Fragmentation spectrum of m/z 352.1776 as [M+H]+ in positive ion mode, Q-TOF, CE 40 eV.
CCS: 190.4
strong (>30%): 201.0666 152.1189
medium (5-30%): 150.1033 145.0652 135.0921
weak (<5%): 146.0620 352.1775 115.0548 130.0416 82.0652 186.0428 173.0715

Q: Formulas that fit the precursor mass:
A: C19H21N5O2 (+2.3 ppm), C14H22ClN9 (+4.7 ppm), C14H27FN3O4P (-5.7 ppm), C14H21F4N5O (+6.0 ppm), C16H27F2NO3S (+6.7 ppm); 40 CHNOPSFCl formulas within 10 ppm
Q: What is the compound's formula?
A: C19H21N5O2
Q: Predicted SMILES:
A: c1cc(OC)cc(-c2cc(C(=O)N3CCC(c4ncc[nH]4)CC3)[nH]n2)c1
Q: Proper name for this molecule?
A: 4-(1H-imidazol-2-yl)-1-[3-(3-methoxyphenyl)-1H-pyrazole-5-carbonyl]piperidine
